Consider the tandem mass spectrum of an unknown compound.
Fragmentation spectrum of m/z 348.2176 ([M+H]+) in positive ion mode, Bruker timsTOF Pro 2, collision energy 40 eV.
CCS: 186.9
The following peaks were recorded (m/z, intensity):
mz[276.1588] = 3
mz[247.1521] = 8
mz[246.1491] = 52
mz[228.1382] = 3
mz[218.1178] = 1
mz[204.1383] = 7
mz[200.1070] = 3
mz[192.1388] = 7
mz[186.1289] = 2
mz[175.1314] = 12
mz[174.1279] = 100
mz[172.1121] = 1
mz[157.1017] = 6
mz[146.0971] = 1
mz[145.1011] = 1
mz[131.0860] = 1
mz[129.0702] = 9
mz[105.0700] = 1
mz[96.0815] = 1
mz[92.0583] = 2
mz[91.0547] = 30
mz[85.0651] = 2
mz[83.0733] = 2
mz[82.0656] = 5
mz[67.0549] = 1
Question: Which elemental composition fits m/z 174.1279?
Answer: C12H16N+
Question: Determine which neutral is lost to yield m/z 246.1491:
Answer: C5H10O2
Question: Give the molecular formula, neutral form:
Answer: C20H29NO4
Question: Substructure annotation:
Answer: amide, alcohol, benzene ring, piperidine
Question: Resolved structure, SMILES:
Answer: O=C(CCOC1CCOCC1)N1CCCC(CO)(c2ccccc2)C1
